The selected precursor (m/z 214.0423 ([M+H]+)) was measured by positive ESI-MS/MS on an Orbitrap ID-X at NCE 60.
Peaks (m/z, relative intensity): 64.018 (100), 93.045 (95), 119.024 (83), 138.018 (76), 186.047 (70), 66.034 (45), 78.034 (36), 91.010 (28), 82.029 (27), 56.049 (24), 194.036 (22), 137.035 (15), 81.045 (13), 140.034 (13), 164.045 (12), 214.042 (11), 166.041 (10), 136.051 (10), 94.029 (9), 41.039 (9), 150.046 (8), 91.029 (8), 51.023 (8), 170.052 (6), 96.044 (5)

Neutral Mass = 213.0350
Precursor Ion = C8H6F2N3O2+
Formula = C8H5F2N3O2
Name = 3-(difluoromethyl)-[1,2,4]triazolo[4,3-a]pyridine-6-carboxylic acid
Smiles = O=C(O)c1ccc2nnc(C(F)F)n2c1
